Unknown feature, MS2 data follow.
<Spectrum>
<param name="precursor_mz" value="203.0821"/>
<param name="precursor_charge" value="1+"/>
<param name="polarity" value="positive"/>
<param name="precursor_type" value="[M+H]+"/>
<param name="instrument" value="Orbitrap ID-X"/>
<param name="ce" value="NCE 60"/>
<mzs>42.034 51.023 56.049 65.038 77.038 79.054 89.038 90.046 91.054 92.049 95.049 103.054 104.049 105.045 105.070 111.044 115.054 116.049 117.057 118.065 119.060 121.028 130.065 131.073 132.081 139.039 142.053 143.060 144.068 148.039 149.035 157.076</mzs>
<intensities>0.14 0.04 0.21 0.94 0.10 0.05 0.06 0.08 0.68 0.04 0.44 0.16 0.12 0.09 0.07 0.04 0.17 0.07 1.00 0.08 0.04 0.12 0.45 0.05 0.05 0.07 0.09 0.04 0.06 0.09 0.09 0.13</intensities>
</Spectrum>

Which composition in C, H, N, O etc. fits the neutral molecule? C11H10N2O2
Give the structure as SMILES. Cc1cnn(-c2ccc(C(=O)O)cc2)c1
